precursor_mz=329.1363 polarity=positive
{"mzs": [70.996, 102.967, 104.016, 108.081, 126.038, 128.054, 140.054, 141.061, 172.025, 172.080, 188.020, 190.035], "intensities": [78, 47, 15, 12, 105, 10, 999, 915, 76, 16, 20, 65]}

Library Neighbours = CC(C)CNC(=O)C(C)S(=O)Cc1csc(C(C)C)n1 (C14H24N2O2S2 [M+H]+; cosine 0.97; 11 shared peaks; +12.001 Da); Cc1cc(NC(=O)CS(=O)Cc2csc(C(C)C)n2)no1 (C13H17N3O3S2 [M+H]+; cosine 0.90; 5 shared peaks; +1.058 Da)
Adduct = [M+H]+
Candidate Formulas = C12H25FN2O3S2 (-0.1 ppm), C7H17F5N6O3 (+2.4 ppm), C15H24N2O2S2 (+3.4 ppm), C10H25ClN6S2 (+6.0 ppm), C8H21FN8OS2 (+8.1 ppm); 58 CHNOPSFCl formulas within 10 ppm
Formula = C15H24N2O2S2
Fragments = 172.025 C7H10NS2+, 141.061 C7H11NS+, 140.054 C7H10NS+, 126.038 C6H8NS+, 70.996 C3H3S+
Smiles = CC(C)c1nc(CS(=O)C(C)C(=O)NC2CCCC2)cs1
Instrument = Bruker timsTOF Pro 2
Collision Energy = 40 eV
